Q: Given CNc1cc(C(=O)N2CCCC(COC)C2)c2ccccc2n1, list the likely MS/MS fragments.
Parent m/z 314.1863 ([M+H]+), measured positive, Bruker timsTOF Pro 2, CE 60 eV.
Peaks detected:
214.098 84 C12H12N3O+
159.092 752 C10H11N2+
158.084 546 C10H10N2+
157.076 460 C10H9N2+
156.069 78 C10H8N2+
144.069 599 C9H8N2+
143.060 119 C9H7N2+
130.065 778 C9H8N+
128.050 999 C9H6N+
118.065 134
117.057 148
101.039 103
